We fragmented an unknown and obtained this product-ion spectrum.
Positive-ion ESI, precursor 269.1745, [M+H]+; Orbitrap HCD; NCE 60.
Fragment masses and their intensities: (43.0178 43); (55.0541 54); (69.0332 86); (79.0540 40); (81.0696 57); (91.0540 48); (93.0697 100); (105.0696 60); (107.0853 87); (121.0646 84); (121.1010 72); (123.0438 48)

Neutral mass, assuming [M+H]+: 269.1745 - 1.0073 = 268.1672 Da.
My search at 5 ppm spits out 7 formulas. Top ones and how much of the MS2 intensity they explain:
C15H24O4 -0.9 ppm, 100%
C16H25FS +4.2 ppm, 67%
C8H21FN6O3 +4.9 ppm, 22%
Assigning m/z 69.0332 as C4H5O+ works for C15H24O4; the same peak has no subformula in C16H25FS.
The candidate C15H24O4 wins on explained fragment intensity; error -0.9 ppm, RDBE 4.
Explained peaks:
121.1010 C9H13+, loss of C6H12O4
121.0646 C8H9O+, loss of C7H16O3
107.0853 C8H11+, loss of C7H14O4
93.0697 C7H9+, loss of C8H16O4
69.0332 C4H5O+, loss of C11H20O3
These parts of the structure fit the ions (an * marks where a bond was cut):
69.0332 *C(=O)C(C)C
Identification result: Acoric acid (C15H24O4) with SMILES CC(C)C(=O)C1(C(C)CC(=O)O)CCC(C)C(=O)C1.
To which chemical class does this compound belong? Prenol lipids / Monoterpenoids
